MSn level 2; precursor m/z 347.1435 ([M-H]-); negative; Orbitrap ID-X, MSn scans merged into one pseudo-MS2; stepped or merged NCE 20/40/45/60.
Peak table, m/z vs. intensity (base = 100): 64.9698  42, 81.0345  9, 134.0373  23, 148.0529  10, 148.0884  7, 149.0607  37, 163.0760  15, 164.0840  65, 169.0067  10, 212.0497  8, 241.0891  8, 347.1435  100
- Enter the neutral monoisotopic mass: 348.1508
- Which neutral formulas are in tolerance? C18H24N2O3S (0.0 ppm), C18H21F5O (-1.4 ppm), C15H28ClF3OS (+1.8 ppm), C13H24F4N2O2S (+3.8 ppm); 36 CHNOPSFCl formulas within 5 ppm
- what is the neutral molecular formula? C18H24N2O3S
- Fragment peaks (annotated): 241.0891 C12H17O3S-, 64.9698 HO2S-
- Can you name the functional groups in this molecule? sulfonamide, benzene ring, pyridine
- Please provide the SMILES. CCOc1cc(C)c(S(=O)(=O)NCc2ccncc2)cc1C(C)C
- Chemical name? 4-ethoxy-5-isopropyl-2-methyl-N-(4-pyridinylmethyl)benzenesulfonamide
